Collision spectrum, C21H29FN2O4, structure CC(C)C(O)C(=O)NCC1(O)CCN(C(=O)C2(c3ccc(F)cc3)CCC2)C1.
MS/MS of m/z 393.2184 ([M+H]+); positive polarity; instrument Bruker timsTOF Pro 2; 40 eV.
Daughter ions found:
over 30%:
149.077	121.045
5 to 30%:
109.045	82.065
up to 5%:
129.071
CCS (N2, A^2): 192.9
